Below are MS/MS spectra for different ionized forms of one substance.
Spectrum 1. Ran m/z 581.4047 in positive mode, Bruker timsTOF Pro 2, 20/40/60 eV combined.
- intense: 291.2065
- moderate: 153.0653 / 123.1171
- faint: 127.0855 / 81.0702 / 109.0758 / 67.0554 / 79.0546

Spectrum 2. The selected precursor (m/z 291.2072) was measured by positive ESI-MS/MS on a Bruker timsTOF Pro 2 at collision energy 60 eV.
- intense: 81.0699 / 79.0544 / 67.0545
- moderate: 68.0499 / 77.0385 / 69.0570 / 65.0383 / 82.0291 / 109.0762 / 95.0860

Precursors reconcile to 290.1987 from 581.4047 as [2M+H]+, 290.1999 from 291.2072 as [M+H]+.
FORMULA	C17H26N2O2
FRAGMENTS	from the [2M+H]+ precursor, 291.2065 C17H27N2O2+; 153.0653 C7H9N2O2+; 127.0855 C6H11N2O+; 123.1171 C9H15+; 81.0702 C6H9+
SMILES	N#CCC1(O)CCN(C(=O)CC(C2CCC2)C2CCC2)C1
